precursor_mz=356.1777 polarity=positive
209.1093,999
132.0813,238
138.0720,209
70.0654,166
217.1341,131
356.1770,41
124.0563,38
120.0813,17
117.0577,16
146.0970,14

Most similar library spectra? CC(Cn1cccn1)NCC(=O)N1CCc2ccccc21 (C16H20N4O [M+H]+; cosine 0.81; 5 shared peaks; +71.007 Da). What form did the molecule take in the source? [M+H]+. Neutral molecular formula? C20H22FN3O2. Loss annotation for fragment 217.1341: C7H6FNO. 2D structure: C1Cc2ccccc2N1C(=O)C(C)N(C)CC(=O)Nc1cccc(F)c1. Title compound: 2-{[1-(2,3-dihydro-1H-indol-1-yl)-1-oxopropan-2-yl](methyl)amino}-N-(3-fluorophenyl)acetamide. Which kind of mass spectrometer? Bruker timsTOF Pro 2. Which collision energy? 20/40/60 eV combined. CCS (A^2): 189.7.
